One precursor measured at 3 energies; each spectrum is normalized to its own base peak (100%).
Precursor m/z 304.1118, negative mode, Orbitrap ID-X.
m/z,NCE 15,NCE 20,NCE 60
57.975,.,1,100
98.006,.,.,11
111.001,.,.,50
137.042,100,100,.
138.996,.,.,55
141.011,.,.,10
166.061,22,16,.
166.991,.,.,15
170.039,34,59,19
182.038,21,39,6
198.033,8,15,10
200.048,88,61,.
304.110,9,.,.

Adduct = [M-H]-
Formula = C15H19N3O2S
Smiles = C(Sc1ncc(CO)n1CC(=O)NC)c1ccccc1C
